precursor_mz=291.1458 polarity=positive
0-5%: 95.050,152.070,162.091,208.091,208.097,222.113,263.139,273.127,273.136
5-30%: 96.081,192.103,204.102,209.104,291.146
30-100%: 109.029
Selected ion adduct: [M+H]+
Exact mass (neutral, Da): 290.1379
Suggest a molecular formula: C14H18N4O3
Exercise: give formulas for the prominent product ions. 222.113 C12H16NO3+, 209.104 C9H13N4O2+, 204.102 C12H14NO2+, 192.103 C11H14NO2+, 162.091 C10H12NO+, 109.029 C6H5O2+, 96.081 C6H10N+
Which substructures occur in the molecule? amide, alcohol, piperidine, furan
Proposed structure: c1(C)ccc(C(=O)N2CCCC(O)(Cn3ccnn3)C2)o1
Which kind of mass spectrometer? Bruker timsTOF Pro 2
Which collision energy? 20 eV
CCS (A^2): 163.8
